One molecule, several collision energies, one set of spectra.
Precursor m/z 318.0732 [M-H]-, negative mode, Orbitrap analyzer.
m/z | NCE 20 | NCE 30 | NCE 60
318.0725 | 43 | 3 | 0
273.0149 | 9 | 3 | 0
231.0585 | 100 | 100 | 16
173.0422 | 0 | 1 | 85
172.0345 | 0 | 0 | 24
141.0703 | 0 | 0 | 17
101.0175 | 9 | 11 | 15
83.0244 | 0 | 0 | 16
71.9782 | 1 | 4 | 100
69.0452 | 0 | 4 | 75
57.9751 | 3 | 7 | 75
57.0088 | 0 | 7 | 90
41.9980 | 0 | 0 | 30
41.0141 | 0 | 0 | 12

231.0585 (C12H11N2OS-) rules the low-energy spectrum, and 71.9782 (CN2S-) rules the high-energy one.
Q: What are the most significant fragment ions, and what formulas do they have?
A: 231.0585 C12H11N2OS-, 173.0422 C11H9S-, 172.0345 C11H8S-, 101.0175 C3H5N2S-, 71.9782 CN2S-, 57.9751 CNS-, 57.0088 CHN2O-, 41.9980 CNO-
Q: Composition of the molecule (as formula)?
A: C15H17N3OS2
Q: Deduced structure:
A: CCNC(=S)NNC(=O)c1csc(C)c1-c1ccccc1
